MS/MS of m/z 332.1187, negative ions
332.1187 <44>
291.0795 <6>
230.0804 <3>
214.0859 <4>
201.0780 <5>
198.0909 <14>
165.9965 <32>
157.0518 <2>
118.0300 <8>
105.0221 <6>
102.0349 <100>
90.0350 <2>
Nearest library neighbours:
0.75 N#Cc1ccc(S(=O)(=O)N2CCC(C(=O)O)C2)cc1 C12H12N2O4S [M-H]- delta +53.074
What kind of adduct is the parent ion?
[M-H]-
Which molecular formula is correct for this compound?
C15H19N5O2S
Seeing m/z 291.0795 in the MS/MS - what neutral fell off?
C3H5
Can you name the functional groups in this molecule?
sulfonamide, benzene ring, pyrrolidine
Annotation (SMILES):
c1(-c2nc(NCC=C)n[nH]2)cccc(S(=O)(=O)N2CCCC2)c1
Instrument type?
Orbitrap ID-X, MSn scans merged into one pseudo-MS2
Collision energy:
NCE 20/40/45/60 merged
